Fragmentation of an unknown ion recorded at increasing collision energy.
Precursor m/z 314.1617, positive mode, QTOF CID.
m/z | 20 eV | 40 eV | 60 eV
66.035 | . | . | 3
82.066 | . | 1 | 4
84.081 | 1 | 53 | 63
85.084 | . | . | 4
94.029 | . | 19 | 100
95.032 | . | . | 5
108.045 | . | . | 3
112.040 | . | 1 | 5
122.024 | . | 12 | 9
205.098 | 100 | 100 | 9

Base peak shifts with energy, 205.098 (C11H13N2O2+) first, then 94.029 (C5H4NO+) at the top of the ramp.
{"adduct": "[M+H]+", "formula": "C16H19N5O2", "smiles": "O=C(c1ncccc1O)N1CCCC1Cn1cc(C2CC2)nn1"}
